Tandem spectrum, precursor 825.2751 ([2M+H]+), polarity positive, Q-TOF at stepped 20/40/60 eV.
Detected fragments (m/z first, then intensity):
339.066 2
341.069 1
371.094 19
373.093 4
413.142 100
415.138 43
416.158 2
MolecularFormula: C18H25ClN4O3S
Parent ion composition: C36H51Cl2N8O6S2+
Substructure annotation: methoxy; sulfonamide; benzene ring; piperidine; aryl chloride
Propose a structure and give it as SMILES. CC(C)n1cnnc1C1CCCN(S(=O)(=O)c2cc(Cl)cc(COC)c2)C1
Proposed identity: 1-[3-chloro-5-(methoxymethyl)benzenesulfonyl]-3-[4-(propan-2-yl)-4H-1,2,4-triazol-3-yl]piperidine
